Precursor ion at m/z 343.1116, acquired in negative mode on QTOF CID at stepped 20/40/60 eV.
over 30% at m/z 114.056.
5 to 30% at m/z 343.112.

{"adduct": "[M-H]-", "candidate_formulas": "C15H18F2N2O5 (+1.4 ppm), C13H26ClO6P (+9.7 ppm), C17H23Cl2FN2 (-9.8 ppm); 84 CHNOPSFCl formulas within 10 ppm", "formula": "C15H18F2N2O5", "fragments": "114.056 C5H8NO2-", "rdbe": "7", "name": "1-({[3-(difluoromethoxy)-4-methoxyphenyl]methyl}carbamoyl)pyrrolidine-3-carboxylic acid", "smiles": "COc1ccc(CNC(=O)N2CCC(C(=O)O)C2)cc1OC(F)F"}
